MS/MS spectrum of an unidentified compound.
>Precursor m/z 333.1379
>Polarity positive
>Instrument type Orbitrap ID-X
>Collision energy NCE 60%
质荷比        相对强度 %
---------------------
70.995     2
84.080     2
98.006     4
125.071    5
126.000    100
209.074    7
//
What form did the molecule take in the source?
[M+H]+
Elemental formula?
C16H20N4O2S
Give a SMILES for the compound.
Cc1cc(C)nc(OC2CCCN(C(=O)c3scnc3C)C2)n1
